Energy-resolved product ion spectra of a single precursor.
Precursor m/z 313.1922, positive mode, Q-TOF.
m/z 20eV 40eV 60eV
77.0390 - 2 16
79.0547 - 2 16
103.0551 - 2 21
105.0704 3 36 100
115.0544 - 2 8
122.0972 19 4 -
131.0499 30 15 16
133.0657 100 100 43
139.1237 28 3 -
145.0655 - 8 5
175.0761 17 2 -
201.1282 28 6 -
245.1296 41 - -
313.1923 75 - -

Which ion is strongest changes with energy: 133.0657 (C9H9O+) at the low end, 105.0704 (C8H9+) at the high end.
adduct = [M+H]+
fragments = 245.1296 C14H17N2O2+, 175.0761 C11H11O2+, 139.1237 C8H15N2+, 133.0657 C9H9O+, 131.0499 C9H7O+, 122.0972 C8H12N+, 105.0704 C8H9+, 103.0551 C8H7+
formula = C19H24N2O2
smiles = CC(C1CC1)N(CCC#N)C(=O)CC1CCOc2ccccc21
name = N-(2-cyanoethyl)-N-(1-cyclopropylethyl)-2-(3,4-dihydro-2H-1-benzopyran-4-yl)acetamide
